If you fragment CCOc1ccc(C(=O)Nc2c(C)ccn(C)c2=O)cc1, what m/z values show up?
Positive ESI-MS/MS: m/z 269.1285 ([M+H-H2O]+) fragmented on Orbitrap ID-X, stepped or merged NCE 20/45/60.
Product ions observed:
269.1283 100 C16H17N2O2+
241.0969 45 C14H13N2O2+
212.0941 20 C13H12N2O+
240.0892 12 C14H12N2O2+
94.0647 11 C6H8N+
123.0236 6
226.0735 5 C13H10N2O2+
